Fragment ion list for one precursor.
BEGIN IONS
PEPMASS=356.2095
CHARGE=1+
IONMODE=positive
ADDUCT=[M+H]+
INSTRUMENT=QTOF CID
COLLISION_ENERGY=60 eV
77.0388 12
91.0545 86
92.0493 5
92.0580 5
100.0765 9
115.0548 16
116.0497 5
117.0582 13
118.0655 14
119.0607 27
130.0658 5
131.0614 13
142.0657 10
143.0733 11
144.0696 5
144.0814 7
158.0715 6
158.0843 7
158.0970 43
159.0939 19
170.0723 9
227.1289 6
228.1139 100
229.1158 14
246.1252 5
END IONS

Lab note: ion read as [M+H]+, so M = 356.2095 - 1.0073 = 355.2022 Da.
Accurate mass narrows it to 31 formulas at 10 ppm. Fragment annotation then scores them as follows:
C19H25N5O2 +3.9 ppm, 93%
C14H23F2N9 -6.3 ppm, 85%
C14H26ClN9 +6.3 ppm, 87%
For C19H25N5O2, m/z 100.0765 corresponds to C5H10NO+; C14H26ClN9 offers no such fragment.
Best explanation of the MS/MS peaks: C19H25N5O2 (+3.9 ppm, RDBE 10).
Assigned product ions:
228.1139 C13H14N3O+, loss of C6H12N2O
227.1289 C13H15N4+, loss of C6H11NO2
170.0723 C10H8N3+, loss of C9H18N2O2
158.0715 C9H8N3+, loss of C10H18N2O2
100.0765 C5H10NO+, loss of C14H16N4O
91.0545 C7H7+, loss of C12H19N5O2; benzyl/tropylium
77.0388 C6H5+, loss of C13H21N5O2; phenyl
Correct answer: CCNC(=O)C1CN(C(=O)c2nc(C)n(-c3ccccc3C(C)C)n2)C1 with formula C19H25N5O2
